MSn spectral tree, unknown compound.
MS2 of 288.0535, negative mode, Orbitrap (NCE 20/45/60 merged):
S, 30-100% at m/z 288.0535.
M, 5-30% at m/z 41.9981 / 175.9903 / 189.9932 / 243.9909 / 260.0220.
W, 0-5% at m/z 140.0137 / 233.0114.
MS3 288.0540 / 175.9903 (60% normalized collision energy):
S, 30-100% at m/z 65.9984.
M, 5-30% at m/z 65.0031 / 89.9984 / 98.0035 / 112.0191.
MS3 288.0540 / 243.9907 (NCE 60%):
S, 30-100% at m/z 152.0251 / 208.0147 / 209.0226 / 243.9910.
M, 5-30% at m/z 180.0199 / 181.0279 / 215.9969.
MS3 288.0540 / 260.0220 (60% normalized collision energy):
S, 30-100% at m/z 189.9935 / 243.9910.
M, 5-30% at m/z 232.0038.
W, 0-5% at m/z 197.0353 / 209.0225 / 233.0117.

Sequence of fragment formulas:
C14H11ClN3O2-, minus C3H8 gives C11H3ClN3O2-
C14H11ClN3O2-, minus C2H4 gives C12H7ClN3O2-
1. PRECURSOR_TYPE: [M-H]-
2. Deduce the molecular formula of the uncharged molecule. C14H12ClN3O2
3. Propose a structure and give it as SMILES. O=c1nc(C2CCCN2)[nH]c2c1oc1ccc(Cl)cc12
4. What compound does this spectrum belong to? 8-chloro-2-[(2S)-pyrrolidin-2-yl]-[1]benzofuro[3,2-d]pyrimidin-4-ol
